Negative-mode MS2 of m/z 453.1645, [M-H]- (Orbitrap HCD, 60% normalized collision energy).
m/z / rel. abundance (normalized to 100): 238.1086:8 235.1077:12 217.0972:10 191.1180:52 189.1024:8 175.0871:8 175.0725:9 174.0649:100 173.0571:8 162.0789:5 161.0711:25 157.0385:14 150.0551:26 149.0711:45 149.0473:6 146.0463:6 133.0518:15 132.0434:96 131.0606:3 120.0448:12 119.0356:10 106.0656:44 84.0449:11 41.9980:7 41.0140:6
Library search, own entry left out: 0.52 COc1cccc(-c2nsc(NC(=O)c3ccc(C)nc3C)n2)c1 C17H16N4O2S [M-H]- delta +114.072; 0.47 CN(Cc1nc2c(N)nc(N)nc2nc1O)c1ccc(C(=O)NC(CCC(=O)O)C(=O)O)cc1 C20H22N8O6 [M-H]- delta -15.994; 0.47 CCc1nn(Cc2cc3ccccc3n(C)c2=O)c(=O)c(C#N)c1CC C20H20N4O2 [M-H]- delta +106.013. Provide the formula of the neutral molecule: C20H22N8O5. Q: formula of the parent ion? C20H21N8O5-. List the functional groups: carboxylic acid; amide; aniline nitrogen; benzene ring; pyrimidine. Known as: methotrexate. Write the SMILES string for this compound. CN(Cc1cnc2nc(N)nc(N)c2n1)c1ccc(C(=O)NC(CCC(=O)O)C(=O)O)cc1.
